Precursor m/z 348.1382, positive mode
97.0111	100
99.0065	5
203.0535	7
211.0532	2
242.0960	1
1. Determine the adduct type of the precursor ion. [M+H]+
2. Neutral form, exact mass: 347.1304
3. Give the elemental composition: C17H21N3O3S
4. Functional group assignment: amide; imide; tertiary amine; urea; benzene ring; thiophene
5. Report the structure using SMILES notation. CNC(=O)NC(=O)CN(C)Cc1ccc(OCc2cccs2)cc1
6. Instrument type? Bruker timsTOF Pro 2
7. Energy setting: 20 eV
8. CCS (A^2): 174.1
